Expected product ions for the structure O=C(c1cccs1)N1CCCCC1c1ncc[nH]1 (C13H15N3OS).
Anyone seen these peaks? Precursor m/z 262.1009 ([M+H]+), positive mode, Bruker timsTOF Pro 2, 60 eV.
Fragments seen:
strong (>30%): 110.991 [C5H3OS+]
medium (5-30%): 107.061 [C6H7N2+] 82.995 [C4H3S+]
weak (<5%): 119.061 [C7H7N2+] 106.053 [C6H6N2+] 84.081 [C5H10N+] 82.053 [C4H6N2+] 81.045 [C4H5N2+]
